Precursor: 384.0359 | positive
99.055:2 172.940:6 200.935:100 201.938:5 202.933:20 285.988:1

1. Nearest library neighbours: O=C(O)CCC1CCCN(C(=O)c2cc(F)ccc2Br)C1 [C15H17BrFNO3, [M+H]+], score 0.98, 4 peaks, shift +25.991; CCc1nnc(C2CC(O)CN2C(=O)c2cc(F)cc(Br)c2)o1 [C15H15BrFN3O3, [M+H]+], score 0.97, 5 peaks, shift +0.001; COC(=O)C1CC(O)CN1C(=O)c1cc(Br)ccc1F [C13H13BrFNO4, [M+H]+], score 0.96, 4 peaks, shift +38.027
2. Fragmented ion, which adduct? [M+H]+
3. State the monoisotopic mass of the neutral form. 383.0281
4. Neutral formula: C15H15BrFN3O3
5. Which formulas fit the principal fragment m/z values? 200.935 C7H3BrFO+, 172.940 C6H3BrF+
6. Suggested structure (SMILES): c1(C(=O)N2CC(O)CC2c2nnc(CC)o2)ccc(F)c(Br)c1
7. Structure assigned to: (3R,5R)-1-(3-bromo-4-fluorobenzoyl)-5-(5-ethyl-1,3,4-oxadiazol-2-yl)pyrrolidin-3-ol
8. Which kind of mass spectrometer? Bruker timsTOF Pro 2
9. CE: 40 eV
10. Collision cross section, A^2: 179.7
